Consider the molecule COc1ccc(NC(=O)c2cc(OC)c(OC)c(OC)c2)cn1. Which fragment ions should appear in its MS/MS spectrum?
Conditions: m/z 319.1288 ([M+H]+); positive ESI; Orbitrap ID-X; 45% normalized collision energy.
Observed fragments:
195.0651,1.00;
151.0498,0.57;
289.0825,0.54;
258.1000,0.52;
124.0627,0.46;
303.0977,0.33;
181.0492,0.29;
135.0437,0.26;
319.1290,0.22;
285.0876,0.16;
273.0878,0.14;
163.0386,0.13;
126.0546,0.10
